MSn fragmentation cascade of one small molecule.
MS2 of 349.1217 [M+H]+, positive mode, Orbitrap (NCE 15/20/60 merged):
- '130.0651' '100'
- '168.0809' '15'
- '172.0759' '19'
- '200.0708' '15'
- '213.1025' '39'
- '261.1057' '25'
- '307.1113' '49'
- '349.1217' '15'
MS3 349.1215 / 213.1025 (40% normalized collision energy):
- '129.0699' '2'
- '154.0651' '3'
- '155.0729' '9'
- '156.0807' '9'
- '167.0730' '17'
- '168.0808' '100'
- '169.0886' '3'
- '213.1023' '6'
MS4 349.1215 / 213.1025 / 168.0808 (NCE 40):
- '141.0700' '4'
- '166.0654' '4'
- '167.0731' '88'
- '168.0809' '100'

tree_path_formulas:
C17H21N2O4S+, minus C4H8O3S gives C13H13N2O+, minus CH3NO gives C12H10N+
Determine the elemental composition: C17H20N2O4S
Classification: Carboxylic acids and derivatives / Amino acids, peptides, and analogues
Canonical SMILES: CSCCC(NC(=O)Cn1cc(C(C)=O)c2ccccc21)C(=O)O
Molecule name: EiM08-11071
